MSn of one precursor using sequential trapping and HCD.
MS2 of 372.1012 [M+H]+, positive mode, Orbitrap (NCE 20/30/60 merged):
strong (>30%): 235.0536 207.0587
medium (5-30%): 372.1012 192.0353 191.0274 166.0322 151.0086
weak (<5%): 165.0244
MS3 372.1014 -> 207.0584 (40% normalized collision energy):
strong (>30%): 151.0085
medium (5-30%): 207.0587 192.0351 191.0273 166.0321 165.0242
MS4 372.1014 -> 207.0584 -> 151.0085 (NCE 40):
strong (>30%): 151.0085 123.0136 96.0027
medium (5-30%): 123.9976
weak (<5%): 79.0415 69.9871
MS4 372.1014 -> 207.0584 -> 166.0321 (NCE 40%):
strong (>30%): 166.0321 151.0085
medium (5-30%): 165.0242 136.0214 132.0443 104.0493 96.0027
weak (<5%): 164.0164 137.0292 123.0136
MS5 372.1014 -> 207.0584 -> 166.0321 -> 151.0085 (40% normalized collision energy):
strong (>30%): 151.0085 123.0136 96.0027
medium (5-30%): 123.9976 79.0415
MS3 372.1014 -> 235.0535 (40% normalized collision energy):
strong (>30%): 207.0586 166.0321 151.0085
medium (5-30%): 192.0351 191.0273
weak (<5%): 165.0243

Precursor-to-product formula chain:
C18H18N3O4S+ -(C8H7NO3)-> C10H11N2OS+ -(C3H6N)-> C7H5NOS+
C18H18N3O4S+ -(C8H7NO3)-> C10H11N2OS+ -(C2H3N)-> C8H8NOS+ -(CH3)-> C7H5NOS+
C18H18N3O4S+ -(C7H7NO2)-> C11H11N2O2S+
Give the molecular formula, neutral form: C18H17N3O4S. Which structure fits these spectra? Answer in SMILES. O(C)c1cccc2sc(N(C)CC(=O)Nc3ccc4c(c3)OCO4)nc12.
